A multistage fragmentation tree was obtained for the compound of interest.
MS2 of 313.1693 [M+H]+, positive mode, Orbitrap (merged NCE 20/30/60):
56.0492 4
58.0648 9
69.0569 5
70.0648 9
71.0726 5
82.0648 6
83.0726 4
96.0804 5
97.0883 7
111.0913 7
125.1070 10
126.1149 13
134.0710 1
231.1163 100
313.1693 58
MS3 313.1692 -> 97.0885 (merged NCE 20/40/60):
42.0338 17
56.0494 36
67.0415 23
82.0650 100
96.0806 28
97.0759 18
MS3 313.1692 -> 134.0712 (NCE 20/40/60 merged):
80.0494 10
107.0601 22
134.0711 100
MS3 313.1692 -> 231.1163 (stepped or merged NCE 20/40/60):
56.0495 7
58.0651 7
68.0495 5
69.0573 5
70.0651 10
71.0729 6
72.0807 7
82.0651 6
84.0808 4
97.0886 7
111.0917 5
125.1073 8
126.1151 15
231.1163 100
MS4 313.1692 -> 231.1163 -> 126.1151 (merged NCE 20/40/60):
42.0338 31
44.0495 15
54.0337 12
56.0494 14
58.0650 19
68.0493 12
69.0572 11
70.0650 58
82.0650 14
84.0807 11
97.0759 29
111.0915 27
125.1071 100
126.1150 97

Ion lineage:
C14H25N4O2S+ -(C8H14N3O2S)-> C6H11N+
C14H25N4O2S+ -(C7H17NO2S)-> C7H8N3+
C14H25N4O2S+ -(C4H6N2)-> C10H19N2O2S+ -(C3H5O2S)-> C7H14N2+
FORMULA: C14H24N4O2S
NAME: 1-(cyclopropanesulfonyl)-4-[2-(4-methyl-1H-pyrazol-1-yl)ethyl]-1,4-diazepane
SMILES: C(CN1CCCN(S(=O)(=O)C2CC2)CC1)n1cc(C)cn1
